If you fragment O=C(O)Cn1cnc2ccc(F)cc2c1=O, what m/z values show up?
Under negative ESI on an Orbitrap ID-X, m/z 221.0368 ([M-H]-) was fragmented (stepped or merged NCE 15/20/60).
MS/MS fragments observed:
> 30 %: m/z 177.046
5–30 %: m/z 95.030 / 41.998 / 221.036
≤ 5 %: m/z 149.052
